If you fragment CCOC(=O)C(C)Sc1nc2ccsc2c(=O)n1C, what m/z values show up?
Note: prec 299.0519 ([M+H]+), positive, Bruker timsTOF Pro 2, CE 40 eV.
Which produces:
124.022 (int. 0.049) 126.001 (int. 0.067) 152.017 (int. 1.000) 154.013 (int. 0.057) 165.012 (int. 0.484) [C7H5N2OS+] 167.958 (int. 0.128) [C6H2NOS2+] 199.000 (int. 0.061) [C7H7N2OS2+] 225.015 (int. 0.055) [C9H9N2OS2+]
Collision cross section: 162.6
